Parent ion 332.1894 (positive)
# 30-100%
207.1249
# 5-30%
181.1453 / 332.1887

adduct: [M+H]+
candidate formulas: C17H22FN5O (+3.9 ppm), C17H30FNS2 (+5.3 ppm), C14H26FN5OS (-6.3 ppm); 23 CHNOPSFCl formulas within 10 ppm
formula: C17H22FN5O
rdbe: 9
smiles: O=C(NCCc1nnc2n1CCCCC2)NCc1ccccc1F
instrument: Bruker timsTOF Pro 2
collision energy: 20 eV
